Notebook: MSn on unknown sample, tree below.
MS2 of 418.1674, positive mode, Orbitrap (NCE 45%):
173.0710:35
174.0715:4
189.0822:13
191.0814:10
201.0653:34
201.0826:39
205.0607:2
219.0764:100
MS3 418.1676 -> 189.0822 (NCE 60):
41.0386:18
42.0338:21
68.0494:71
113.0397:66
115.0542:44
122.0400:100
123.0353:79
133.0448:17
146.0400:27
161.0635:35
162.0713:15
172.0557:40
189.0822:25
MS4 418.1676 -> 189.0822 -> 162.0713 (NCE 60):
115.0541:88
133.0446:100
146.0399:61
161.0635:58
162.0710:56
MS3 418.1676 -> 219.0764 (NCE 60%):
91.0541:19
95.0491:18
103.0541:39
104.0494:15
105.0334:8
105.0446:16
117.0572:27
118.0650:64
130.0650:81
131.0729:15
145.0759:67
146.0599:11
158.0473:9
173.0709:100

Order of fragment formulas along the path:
C23H21FN5O2+ -(C12H11N3O2)-> C11H10FN2+ -(CHN)-> C10H9FN+
Adduct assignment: [M+H]+
Which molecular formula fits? C23H20FN5O2
Putative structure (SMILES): Cc1c[nH]c(=O)n1-c1cccc(C(=O)N2CCc3c(ncn3-c3ccc(F)cc3)C2)c1
